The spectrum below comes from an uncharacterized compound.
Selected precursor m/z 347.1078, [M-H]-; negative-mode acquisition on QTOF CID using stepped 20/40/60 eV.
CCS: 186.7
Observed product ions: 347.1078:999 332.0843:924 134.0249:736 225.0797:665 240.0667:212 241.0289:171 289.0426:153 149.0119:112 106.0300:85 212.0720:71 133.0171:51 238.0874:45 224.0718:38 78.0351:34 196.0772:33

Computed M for [M-H]-: 347.1078 + 1.0073 = 348.1151
Got 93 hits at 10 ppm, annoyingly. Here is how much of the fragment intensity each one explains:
C16H18FN4O2P -0.2 ppm, 90%
C15H14F2N6O2 +1.3 ppm, 90%
C17H20N2O4S +2.0 ppm, 100%
The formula C17H20N2O4S best accounts for the observed fragments, at +2.0 ppm and RDBE 9.
Can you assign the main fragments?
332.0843 C16H16N2O4S-, loss of a methyl radical (CH3)
241.0289 C9H9N2O4S-, loss of C8H10
238.0874 C15H12NO2-, loss of C2H7NO2S
225.0797 C14H11NO2-, loss of C3H8NO2S
224.0718 C14H10NO2-, loss of C3H9NO2S
The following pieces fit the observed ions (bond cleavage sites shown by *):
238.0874 *c1cc(NC(=O)c2cccc(C)c2)ccc1OC
Everything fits N-[3-(dimethylsulfamoyl)-4-methoxyphenyl]-3-methylbenzamide, C17H20N2O4S, SMILES COc1ccc(NC(=O)c2cccc(C)c2)cc1S(=O)(=O)N(C)C.
